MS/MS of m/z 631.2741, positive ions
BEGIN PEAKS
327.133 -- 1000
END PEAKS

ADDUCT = [2M+Na]+
FORMULA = C16H20N2O4
INSTRUMENT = Bruker timsTOF Pro 2
COLLISION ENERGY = 40 eV
CCS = 231.4
